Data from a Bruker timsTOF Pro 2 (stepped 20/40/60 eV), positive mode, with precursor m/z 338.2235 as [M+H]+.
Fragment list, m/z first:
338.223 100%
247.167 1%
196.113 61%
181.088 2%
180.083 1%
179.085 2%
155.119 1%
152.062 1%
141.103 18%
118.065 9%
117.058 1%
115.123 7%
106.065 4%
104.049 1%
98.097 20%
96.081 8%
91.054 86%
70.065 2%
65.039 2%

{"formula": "C21H27N3O", "groups": "amide; tertiary amine; aniline nitrogen; benzene ring; piperidine", "smiles": "C1CC(NC(=O)CN(Cc2ccccc2)c2ccccc2)CCN1C"}
